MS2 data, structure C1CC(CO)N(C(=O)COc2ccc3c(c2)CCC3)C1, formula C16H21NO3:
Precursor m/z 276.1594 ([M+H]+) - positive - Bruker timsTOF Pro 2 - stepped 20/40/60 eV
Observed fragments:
   peak_mz         RA
---------------------
  276.1601        100
  114.0918         30
  102.0919         28
  147.0808         28
   84.0816         22
  117.0704         22
   91.0550         22
  115.0548         21
  112.0762         17
  258.1495         10
  119.0861         10
